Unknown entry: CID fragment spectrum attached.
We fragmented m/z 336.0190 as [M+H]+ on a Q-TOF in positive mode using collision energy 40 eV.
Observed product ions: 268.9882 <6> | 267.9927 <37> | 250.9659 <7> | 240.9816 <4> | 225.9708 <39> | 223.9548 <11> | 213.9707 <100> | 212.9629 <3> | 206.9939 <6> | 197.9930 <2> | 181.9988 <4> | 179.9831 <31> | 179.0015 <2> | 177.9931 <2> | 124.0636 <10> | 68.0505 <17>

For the [M+H]+ case the neutral comes to 336.0190 - 1.0073 = 335.0117 Da.
Elemental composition C12H9ClF3N3OS (+3.1 ppm, RDBE 8), picked from 100 formulas within 10 ppm.
Taking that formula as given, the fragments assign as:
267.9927 C8H6ClF3N3S+, loss of C4H4O
225.9708 C7H4ClF3NS+, loss of C5H6N2O
223.9548 C7H2ClF3NS+, loss of C5H8N2O
213.9707 C6H4ClF3NS+, loss of C6H6N2O
212.9629 C6H3ClF3NS+, loss of C6H7N2O
124.0636 C6H8N2O+, loss of C6H2ClF3NS
Parts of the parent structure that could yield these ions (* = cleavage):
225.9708 *CSc1ncc(C(F)(F)F)cc1Cl
223.9548 *CSc1ncc(C(F)(F)F)cc1Cl
213.9707 *Sc1ncc(C(F)(F)F)cc1Cl
212.9629 *Sc1ncc(C(F)(F)F)cc1Cl
Best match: FC(F)(F)c1cnc(SCc2noc(C3CC3)n2)c(Cl)c1 [C12H9ClF3N3OS]
